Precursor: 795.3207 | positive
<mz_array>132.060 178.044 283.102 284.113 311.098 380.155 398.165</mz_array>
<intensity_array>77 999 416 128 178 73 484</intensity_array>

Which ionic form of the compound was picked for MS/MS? [2M+H]+
What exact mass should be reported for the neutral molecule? 397.1572
So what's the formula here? C20H23N5O2S
SMILES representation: Cn1cc(-c2csc(CNc3ccc(CC(=O)N4CCOCC4)cc3)n2)cn1
Common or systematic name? 2-[4-({[4-(1-methyl-1H-pyrazol-4-yl)-1,3-thiazol-2-yl]methyl}amino)phenyl]-1-(morpholin-4-yl)ethan-1-one
Instrument: Bruker timsTOF Pro 2
Energy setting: 60 eV
Collision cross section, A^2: 275.3
